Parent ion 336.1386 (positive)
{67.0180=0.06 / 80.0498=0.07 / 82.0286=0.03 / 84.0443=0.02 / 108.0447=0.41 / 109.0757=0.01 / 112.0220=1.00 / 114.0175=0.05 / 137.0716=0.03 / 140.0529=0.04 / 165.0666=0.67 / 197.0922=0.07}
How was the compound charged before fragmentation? [M+H]+. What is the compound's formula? C16H21N3O3S. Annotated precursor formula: C16H22N3O3S+. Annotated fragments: 197.0922 C9H13N2O3+; 165.0666 C8H9N2O2+; 140.0529 C7H10NS+; 112.0220 C5H6NS+; 108.0447 C6H6NO+; 80.0498 C5H6N+; 67.0180 C4H3O+. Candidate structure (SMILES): C1(=O)N(C)C(C)=C(C(=O)OC)C(c2cnc(C3CCC3)s2)N1C. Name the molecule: methyl 4-(2-cyclobutyl-1,3-thiazol-5-yl)-1,3,6-trimethyl-2-oxo-1,2,3,4-tetrahydropyrimidine-5-carboxylate. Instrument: Bruker timsTOF Pro 2. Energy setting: 60 eV. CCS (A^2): 179.9.
